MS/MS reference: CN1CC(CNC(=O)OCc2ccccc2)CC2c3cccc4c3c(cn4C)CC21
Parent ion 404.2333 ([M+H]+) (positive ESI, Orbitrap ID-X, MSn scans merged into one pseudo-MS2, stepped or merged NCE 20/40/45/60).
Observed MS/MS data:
         Product m/z Relative intensity %
=========================================
              91.054                  100
              65.038                   38
             404.233                   24
             208.112                    8
             251.154                    6
             221.120                    6
             222.128                    5
             220.112                    5
              63.023                    4
              51.023                    4
             206.096                    4
             313.178                    4
             205.089                    3
             181.088                    3
             168.081                    3
             209.120                    3
             158.096                    3
             165.070                    2
             204.081                    2
             193.089                    2
